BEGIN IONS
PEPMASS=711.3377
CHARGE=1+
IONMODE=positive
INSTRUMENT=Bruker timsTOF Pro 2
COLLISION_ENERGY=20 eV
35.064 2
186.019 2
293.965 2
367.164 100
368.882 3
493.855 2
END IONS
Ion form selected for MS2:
[2M+Na]+
What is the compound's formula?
C19H24N2O4
Please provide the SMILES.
O=C(NC(Cc1ccccc1)C(=O)O)C1CCN(C(=O)C2CC2)CC1
